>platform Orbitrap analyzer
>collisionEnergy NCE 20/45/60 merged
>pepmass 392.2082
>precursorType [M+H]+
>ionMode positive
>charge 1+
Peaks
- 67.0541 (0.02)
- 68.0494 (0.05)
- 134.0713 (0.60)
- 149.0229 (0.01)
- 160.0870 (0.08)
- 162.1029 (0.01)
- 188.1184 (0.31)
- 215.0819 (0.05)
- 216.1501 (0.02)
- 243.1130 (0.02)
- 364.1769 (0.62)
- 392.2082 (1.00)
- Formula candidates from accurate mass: C22H25N5O2 (+0.3 ppm), C14H26F5N5O2 (+0.7 ppm), C16H31Cl2N7 (-2.2 ppm), C12H31FN5O6P (+3.4 ppm), C21H29NO6 (+3.7 ppm); 33 CHNOPSFCl formulas within 5 ppm
- what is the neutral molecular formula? C22H25N5O2
- Interpreted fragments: 364.1769 C20H22N5O2+; 215.0819 C12H11N2O2+; 188.1184 C11H14N3+; 160.0870 C9H10N3+; 134.0713 C7H8N3+; 68.0494 C4H6N+
- Which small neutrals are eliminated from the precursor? C2H4 (ethylene) to 364.1769
- Report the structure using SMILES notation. O=C1CN(C2CCN(c3cc(C4CCC4)ncn3)CC2)C(=O)N1c1ccccc1
- Substance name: 1-[1-(6-cyclobutylpyrimidin-4-yl)piperidin-4-yl]-3-phenylimidazolidine-2,4-dione
